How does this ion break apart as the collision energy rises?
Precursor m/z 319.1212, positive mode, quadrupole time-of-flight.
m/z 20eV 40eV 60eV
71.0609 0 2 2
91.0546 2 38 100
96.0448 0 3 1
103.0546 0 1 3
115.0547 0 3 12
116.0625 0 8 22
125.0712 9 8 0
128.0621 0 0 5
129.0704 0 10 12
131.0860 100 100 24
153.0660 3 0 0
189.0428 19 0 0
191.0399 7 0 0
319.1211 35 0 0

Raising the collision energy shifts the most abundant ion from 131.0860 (C10H11+) to 91.0546 (C7H7+).
Adduct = [M+H]+
Fragments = 189.0428 C7H10ClN2O2+; 131.0860 C10H11+; 129.0704 C10H9+; 116.0625 C9H8+; 115.0547 C9H7+; 91.0546 C7H7+
Formula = C17H19ClN2O2
Smiles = Cc1noc(Cl)c1CC(=O)N(C)C1CCc2ccccc2C1
